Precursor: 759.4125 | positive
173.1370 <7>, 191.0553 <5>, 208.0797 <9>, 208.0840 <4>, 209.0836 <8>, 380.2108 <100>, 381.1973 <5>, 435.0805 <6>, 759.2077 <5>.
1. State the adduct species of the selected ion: [2M+H]+
2. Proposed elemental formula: C21H25N5O2
3. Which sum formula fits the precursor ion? C42H51N10O4+
4. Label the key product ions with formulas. 208.0840 C8H10N5O2+, 191.0553 C8H7N4O2+
5. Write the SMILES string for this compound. Cn1ncc2c(=O)n(CC(=O)NC3CC(C)(C)CCc4ccccc43)cnc21
6. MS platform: Bruker timsTOF Pro 2
7. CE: 20 eV
8. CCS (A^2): 272.5
